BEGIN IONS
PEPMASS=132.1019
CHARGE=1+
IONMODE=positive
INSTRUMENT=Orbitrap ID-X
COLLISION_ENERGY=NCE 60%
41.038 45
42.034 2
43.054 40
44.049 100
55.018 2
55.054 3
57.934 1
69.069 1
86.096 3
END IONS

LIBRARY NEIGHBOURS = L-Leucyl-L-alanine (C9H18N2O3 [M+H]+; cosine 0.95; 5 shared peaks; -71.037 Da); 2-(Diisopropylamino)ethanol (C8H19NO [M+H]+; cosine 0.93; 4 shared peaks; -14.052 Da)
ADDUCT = [M+H]+
CANDIDATE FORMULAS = C6H13NO2 (0.0 ppm)
FORMULA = C6H13NO2
GROUPS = carboxylic acid, primary amine
NAME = L-leucine
SMILES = C(N)(CC(C)C)C(=O)O
